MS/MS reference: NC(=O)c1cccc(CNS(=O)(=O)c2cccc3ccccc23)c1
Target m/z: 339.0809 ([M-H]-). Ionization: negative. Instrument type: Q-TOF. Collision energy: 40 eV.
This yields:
- tall, over 30%: 64.971, 127.056, 195.024
- medium, 5 to 30%: 63.963, 120.045, 142.066, 143.051, 191.018, 206.028, 339.082
- short, up to 5%: 147.057, 147.060
